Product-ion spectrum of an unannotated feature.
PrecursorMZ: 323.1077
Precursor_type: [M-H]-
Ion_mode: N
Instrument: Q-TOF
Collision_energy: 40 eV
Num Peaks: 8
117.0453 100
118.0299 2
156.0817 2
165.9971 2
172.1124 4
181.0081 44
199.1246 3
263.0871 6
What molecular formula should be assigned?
C15H20N2O4S
Report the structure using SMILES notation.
CC(C)(C)CC(CC(=O)O)NS(=O)(=O)c1ccc(C#N)cc1
